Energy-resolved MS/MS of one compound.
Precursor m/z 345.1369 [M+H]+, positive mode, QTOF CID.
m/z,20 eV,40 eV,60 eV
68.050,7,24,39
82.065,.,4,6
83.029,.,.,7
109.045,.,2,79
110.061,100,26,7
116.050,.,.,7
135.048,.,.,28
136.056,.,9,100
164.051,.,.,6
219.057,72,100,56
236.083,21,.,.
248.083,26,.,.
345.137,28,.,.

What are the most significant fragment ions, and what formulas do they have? 248.083 C12H11FN3O2+, 236.083 C11H11FN3O2+, 219.057 C11H8FN2O2+, 110.061 C6H8NO+, 109.045 C7H6F+, 68.050 C4H6N+
Give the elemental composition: C17H17FN4O3
Top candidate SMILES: Cc1cc(F)ccc1-n1cc(O)c(C(=O)NCc2c(C)noc2C)n1
